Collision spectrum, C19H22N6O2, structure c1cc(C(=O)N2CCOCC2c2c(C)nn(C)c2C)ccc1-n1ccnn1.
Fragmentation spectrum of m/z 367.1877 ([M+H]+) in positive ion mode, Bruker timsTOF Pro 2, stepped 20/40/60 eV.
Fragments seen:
mass/charge | Height
:-: | :-:
89.039 | 10
104.026 | 9
116.050 | 22
144.045 | 100
153.103 | 9
187.087 | 11
339.183 | 11
367.189 | 31
Collision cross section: 193.8
